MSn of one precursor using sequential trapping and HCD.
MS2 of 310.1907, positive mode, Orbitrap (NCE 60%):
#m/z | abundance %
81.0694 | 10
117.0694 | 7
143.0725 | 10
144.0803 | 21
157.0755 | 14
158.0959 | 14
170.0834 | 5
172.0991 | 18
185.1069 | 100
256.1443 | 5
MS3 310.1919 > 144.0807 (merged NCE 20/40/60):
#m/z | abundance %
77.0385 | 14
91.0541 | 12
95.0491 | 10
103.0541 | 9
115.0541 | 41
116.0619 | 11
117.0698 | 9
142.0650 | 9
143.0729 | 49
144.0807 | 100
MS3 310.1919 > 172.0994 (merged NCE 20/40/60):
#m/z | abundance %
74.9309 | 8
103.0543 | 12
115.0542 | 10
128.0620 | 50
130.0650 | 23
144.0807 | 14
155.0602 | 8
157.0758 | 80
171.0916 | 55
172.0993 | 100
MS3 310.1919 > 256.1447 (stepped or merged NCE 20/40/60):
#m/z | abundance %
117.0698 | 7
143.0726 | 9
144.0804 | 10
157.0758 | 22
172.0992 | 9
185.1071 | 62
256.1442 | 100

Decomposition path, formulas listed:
C19H24N3O+ -(C9H14N2O)-> C10H10N+
C19H24N3O+ -(C8H12NO)-> C11H12N2+
C19H24N3O+ -(C4H6)-> C15H18N3O+
Which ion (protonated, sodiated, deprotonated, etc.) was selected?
[M+H]+
Elemental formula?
C19H23N3O
Structure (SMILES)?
Cn1nccc1-c1ccc(CCNC(=O)C2CC=CCC2)cc1
